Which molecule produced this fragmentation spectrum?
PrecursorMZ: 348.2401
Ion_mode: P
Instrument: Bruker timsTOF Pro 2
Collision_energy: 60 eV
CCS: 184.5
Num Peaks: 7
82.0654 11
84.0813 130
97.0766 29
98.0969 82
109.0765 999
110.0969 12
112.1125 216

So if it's [M+H]+, the molecule itself is 348.2401 - 1.0073 = 347.2328 Da.
Tolerance 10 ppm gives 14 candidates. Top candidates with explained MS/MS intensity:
C18H29N5O2 +2.0 ppm, 100%
C13H30ClN9 +4.5 ppm, 100%
C23H29N3 -9.6 ppm, 100%
Fragments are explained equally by C18H29N5O2 and C23H29N3; identified formula C18H29N5O2 (+2.0 ppm, RDBE 7).
Fragment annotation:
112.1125 C7H14N+, loss of C11H16N4O2
109.0765 C6H9N2+, loss of C12H21N3O2
98.0969 C6H12N+, loss of C12H18N4O2
84.0813 C5H10N+, loss of C13H20N4O2
Explained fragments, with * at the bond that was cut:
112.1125 *CC1CCCN1CC
109.0765 *Cc1cnn(C)c1C
98.0969 *C1CCCN1CC
The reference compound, CCN1CCCC1CN1CC(C(=O)NCc2cnn(C)c2C)CC1=O, has the formula C18H29N5O2.
